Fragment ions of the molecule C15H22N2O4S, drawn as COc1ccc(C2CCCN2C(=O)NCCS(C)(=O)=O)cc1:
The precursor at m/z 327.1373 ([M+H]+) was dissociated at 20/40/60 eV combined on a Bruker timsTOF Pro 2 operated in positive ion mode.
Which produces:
(70.065, 100) <C4H8N+>|(91.055, 19) <C7H7+>|(107.050, 8) <C7H7O+>|(121.065, 21) <C8H9O+>|(124.043, 10) <C3H10NO2S+>|(129.070, 9) <C10H9+>|(131.050, 9) <C9H7O+>|(135.045, 18)|
(146.073, 20) <C10H10O+>|(161.097, 57) <C11H13O+>|(204.103, 75) <C12H14NO2+>|(219.080, 47) <C8H15N2O3S+>
CCS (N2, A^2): 171.3
